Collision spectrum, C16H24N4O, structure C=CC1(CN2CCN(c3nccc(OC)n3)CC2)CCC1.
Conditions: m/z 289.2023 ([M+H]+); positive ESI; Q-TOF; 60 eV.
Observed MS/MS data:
77.0395 ... 27 "C6H5+"; 83.0610 ... 34 "C4H7N2+"; 91.0545 ... 19 "C7H7+"; 95.0611 ... 32 "C5H7N2+"; 96.0450 ... 35; 107.0484 ... 18; 109.0404 ... 100 "C5H5N2O+"; 124.0876 ... 28 "C6H10N3+"; 137.0594 ... 21 "C6H7N3O+"; 150.0671 ... 23 "C7H8N3O+"; 152.0828 ... 93 "C7H10N3O+"; 178.0982 ... 43 "C9H12N3O+"
